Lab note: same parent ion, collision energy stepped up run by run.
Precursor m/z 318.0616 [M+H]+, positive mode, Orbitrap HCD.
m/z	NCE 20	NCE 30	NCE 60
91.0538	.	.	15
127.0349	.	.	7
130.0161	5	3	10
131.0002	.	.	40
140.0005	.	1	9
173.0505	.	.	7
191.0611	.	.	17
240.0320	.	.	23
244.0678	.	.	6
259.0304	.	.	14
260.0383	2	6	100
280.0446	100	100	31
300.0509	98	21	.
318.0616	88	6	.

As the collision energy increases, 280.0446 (C13H9ClF2N3+) gives way to 260.0383 (C13H8ClFN3+) as the dominant ion.
Fragments	300.0509 C13H10ClF3N3+, 280.0446 C13H9ClF2N3+, 260.0383 C13H8ClFN3+, 259.0304 C13H7ClFN3+, 91.0538 C7H7+
Formula	C13H11ClF3N3O
Smiles	OC(CNc1ncc(Cl)cn1)(c1ccccc1)C(F)(F)F
